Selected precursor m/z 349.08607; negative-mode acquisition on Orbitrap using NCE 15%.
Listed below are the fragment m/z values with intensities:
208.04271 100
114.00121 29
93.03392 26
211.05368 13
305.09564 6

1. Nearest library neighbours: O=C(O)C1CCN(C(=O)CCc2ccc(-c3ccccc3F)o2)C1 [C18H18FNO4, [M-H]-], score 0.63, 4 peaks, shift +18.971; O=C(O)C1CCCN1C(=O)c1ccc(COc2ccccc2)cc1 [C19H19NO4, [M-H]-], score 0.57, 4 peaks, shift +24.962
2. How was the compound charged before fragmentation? [M-H]-
3. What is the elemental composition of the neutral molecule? C16H18N2O5S
4. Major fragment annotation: 305.09564 C15H17N2O3S-; 211.05368 C9H11N2O2S-; 114.00121 C4H4NOS-; 93.03392 C6H5O-
5. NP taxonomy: Amino acids and Peptides > β-lactams > Penicillins
6. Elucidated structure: CC1(C)SC2C(NC(=O)COc3ccccc3)C(=O)N2C1C(=O)O
7. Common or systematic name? penicillin v
8. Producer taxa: Sarocladium strictum
